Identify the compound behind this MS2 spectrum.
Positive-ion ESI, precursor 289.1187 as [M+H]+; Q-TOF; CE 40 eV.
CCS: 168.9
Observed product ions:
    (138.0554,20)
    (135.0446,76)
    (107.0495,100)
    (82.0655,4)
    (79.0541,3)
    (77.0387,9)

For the [M+H]+ case the neutral comes to 289.1187 - 1.0073 = 288.1114 Da.
The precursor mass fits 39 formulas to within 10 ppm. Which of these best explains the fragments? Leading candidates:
C8H16N8O2S -0.9 ppm, 100%
C15H16N2O4 +1.4 ppm, 100%
C12H17FN2O5 -2.5 ppm, 100%
C10H17ClN6O2 +4.4 ppm, 100%
C9H17N6O3P +5.0 ppm, 100%
Result: C15H16N2O4 (+1.4 ppm, RDBE 9). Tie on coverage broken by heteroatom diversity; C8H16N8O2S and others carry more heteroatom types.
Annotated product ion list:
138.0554 C7H8NO2+, loss of C8H9NO2
135.0446 C8H7O2+, loss of C7H10N2O2
107.0495 C7H7O+, loss of C8H10N2O3
82.0655 C5H8N+, loss of C10H9NO4
77.0387 C6H5+, loss of C9H12N2O4; phenyl
Candidate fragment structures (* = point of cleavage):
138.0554 *C(=O)c1ncoc1C(C)C
135.0446 *Cc1ccc(C(=O)O)cc1
107.0495 *C(=O)c1ccc(*)cc1
77.0387 *c1ccc(*)cc1
The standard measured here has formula C15H16N2O4 and structure CC(C)c1ocnc1C(=O)NCc1ccc(C(=O)O)cc1.
